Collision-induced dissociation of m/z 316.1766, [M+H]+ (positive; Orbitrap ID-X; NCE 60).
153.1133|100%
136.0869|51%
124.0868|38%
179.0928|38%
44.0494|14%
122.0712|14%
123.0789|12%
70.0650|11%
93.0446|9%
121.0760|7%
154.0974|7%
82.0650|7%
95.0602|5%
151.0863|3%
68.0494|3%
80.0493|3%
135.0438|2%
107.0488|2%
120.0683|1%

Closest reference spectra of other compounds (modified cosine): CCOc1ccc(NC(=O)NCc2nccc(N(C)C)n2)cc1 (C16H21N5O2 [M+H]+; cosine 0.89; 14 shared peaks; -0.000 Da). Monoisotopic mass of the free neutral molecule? 315.1695. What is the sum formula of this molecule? C16H21N5O2. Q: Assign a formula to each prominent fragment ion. 179.0928 C8H11N4O+, 153.1133 C7H13N4+, 136.0869 C7H10N3+, 124.0868 C6H10N3+, 123.0789 C6H9N3+, 122.0712 C6H8N3+, 93.0446 C5H5N2+, 44.0494 C2H6N+. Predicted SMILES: COc1ccc(NC(=O)NCc2nccc(N(C)C)n2)c(C)c1.
